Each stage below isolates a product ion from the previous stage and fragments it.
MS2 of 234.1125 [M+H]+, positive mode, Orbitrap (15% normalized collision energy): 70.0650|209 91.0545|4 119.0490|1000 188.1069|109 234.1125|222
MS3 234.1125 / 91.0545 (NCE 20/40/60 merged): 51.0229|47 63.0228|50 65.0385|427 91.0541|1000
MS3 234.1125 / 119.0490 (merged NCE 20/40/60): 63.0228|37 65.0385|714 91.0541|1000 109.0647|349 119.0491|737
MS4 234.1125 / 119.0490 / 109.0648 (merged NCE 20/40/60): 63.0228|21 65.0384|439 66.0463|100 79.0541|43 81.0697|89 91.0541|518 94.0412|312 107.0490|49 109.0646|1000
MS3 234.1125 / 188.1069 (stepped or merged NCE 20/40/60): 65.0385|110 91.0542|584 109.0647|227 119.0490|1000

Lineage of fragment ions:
C13H16NO3+, minus C6H9NO3 gives C7H7+
C13H16NO3+, minus C5H9NO2 gives C8H7O+
C13H16NO3+, minus CH2O2 gives C12H14NO+
Formula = C13H15NO3
Smiles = Cc1cccc(C(=O)N2CCCC2C(=O)O)c1
Name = (2R)-1-(3-methylbenzoyl)pyrrolidine-2-carboxylic acid
